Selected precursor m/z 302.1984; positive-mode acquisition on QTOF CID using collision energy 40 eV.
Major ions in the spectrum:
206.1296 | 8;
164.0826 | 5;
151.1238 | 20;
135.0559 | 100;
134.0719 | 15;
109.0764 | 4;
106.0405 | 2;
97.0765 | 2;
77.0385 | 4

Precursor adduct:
[M+H]+
Which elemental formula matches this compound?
C16H23N5O
Suggested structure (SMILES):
n1c(C)cc(C)n1CC(C)CNC(=O)c1cc(C2CC2)[nH]n1
